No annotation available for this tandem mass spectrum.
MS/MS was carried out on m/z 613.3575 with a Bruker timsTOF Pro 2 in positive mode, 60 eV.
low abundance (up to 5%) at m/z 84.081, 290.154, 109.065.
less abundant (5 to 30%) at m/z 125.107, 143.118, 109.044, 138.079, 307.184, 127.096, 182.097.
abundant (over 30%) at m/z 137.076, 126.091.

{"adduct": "[2M+H]+", "neutral_mass": "306.1744", "precursor_ion": "C34H47F2N4O4+", "formula": "C17H23FN2O2", "smiles": "CC(C)(C(=O)NC1CCC(=O)NC1(C)C)c1cccc(F)c1"}
